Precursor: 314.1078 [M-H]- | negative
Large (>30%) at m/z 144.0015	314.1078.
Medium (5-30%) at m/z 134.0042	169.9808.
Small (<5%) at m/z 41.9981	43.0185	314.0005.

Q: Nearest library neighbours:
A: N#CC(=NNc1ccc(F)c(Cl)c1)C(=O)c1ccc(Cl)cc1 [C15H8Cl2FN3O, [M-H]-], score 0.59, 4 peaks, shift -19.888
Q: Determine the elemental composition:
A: C14H19ClFN3O2
Q: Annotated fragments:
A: 144.0015 C6H4ClFN-, 134.0042 C7HFNO-, 41.9981 CNO-
Q: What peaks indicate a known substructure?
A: 41.9981 = cyanate
Q: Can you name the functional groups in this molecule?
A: alcohol, tertiary amine, urea, benzene ring, piperazine, aryl fluoride, aryl chloride
Q: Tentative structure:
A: CC(O)CN1CCN(C(=O)Nc2cc(F)cc(Cl)c2)CC1
Q: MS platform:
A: Orbitrap ID-X
Q: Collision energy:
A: merged NCE 20/45/60
